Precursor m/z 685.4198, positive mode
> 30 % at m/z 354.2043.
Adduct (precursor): [2M+Na]+
Formula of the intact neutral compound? C20H29NO3
Instrument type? Bruker timsTOF Pro 2
CE: 40 eV
CCS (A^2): 276.7
